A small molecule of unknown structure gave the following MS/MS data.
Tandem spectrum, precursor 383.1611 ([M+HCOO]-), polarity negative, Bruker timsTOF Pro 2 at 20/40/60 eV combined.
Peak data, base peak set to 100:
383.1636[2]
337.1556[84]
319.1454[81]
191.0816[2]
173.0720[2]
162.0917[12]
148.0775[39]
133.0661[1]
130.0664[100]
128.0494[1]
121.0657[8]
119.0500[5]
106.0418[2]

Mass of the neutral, [M+HCOO]- basis: 383.1611 - 44.9982 = 338.1629 Da
Of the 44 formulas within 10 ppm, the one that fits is C20H22N2O3 (-0.4 ppm, RDBE 11).
Product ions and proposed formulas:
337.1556 C20H21N2O3-, loss of formic acid from the adduct (CH2O2)
319.1454 C20H19N2O2-, loss of CH4O3
162.0917 C10H12NO-, loss of C11H11NO4
148.0775 C9H10NO-, loss of C12H13NO4
130.0664 C9H8N-, loss of C12H15NO5
Observed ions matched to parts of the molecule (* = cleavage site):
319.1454 *C1Cc2ccccc2C1NC(=O)NC(C)C1COc2ccccc21
162.0917 *NC(C)C1COc2ccccc21
148.0775 *NC1c2ccccc2CC1O
130.0664 *NC1c2ccccc2CC1*
Thus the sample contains 1-[1-(2,3-dihydro-1-benzofuran-3-yl)ethyl]-3-[(1R,2S)-2-hydroxy-2,3-dihydro-1H-inden-1-yl]urea (C20H22N2O3), drawn as N(C(=O)NC(C)C1COc2ccccc21)C1c2ccccc2CC1O.
